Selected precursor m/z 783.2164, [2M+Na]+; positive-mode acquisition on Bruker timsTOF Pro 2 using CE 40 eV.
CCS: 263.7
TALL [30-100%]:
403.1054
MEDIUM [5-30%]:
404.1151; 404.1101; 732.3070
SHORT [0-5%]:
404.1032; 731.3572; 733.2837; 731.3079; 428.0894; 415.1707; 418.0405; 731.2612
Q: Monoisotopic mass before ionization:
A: 380.1154
Q: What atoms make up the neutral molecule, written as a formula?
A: C16H20N4O5S
Q: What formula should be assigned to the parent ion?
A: C32H40N8NaO10S2+
